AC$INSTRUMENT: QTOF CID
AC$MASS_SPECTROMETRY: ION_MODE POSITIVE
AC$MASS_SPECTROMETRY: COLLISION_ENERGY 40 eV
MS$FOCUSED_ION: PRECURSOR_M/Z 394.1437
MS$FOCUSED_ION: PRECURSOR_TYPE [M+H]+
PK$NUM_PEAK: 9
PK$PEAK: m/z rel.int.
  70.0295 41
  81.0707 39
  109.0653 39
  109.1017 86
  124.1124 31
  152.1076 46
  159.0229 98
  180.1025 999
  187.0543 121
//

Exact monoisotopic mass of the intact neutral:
393.1358
The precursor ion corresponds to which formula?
C18H24N3O5S+
Label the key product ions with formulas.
180.1025 C10H14NO2+, 152.1076 C9H14NO+, 70.0295 C3H4NO+
Assign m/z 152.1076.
C9H14NO+
From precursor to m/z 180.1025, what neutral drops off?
C8H10N2O3S
Formula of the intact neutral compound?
C18H23N3O5S
In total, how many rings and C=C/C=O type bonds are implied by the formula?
9
Substructure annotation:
ester, amide, imide, thiazole
Structure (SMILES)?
Cc1nc(NC(=O)C(C)N2C(=O)C3CCCCC3C2=O)sc1C(=O)OCC
